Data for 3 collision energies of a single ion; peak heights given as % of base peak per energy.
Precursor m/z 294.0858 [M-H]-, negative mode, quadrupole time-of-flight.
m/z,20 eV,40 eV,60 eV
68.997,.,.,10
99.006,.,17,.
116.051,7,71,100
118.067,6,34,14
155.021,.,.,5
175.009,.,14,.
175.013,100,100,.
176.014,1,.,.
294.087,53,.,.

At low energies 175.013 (C6H2F3N2O-) dominates the spectrum; 116.051 (C8H6N-) does so at high energies.
Main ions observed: 175.013 C6H2F3N2O-, 116.051 C8H6N-. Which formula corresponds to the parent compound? C14H12F3N3O. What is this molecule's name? 1-(2,3-dihydro-1H-indol-1-yl)-2-[3-(trifluoromethyl)-1H-pyrazol-1-yl]ethan-1-one. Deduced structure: O=C(Cn1ccc(C(F)(F)F)n1)N1CCc2ccccc21.
